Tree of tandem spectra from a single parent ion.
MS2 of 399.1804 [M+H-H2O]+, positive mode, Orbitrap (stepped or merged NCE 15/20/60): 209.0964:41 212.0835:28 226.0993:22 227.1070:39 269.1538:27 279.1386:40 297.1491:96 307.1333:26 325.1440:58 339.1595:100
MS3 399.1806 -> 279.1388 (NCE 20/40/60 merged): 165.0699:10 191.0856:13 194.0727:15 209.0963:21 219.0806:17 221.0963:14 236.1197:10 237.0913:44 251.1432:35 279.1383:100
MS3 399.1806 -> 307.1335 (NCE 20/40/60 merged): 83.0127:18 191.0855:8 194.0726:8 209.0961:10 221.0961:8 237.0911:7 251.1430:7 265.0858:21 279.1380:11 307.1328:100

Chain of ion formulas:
C23H27O6+ -(C4H8O4)-> C19H19O2+
C23H27O6+ -(C3H8O3)-> C20H19O3+
formula	C23H28O7
class	Lipids and lipid-like molecules > Steroids and steroid derivatives
np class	Terpenoids > Diterpenoids > Abeoabietane diterpenoids
smiles	COC(=O)C1(C)C(=O)C=CC2(C)c3c(O)cc(C(C)C)cc3C(O)C(OC(C)=O)C12
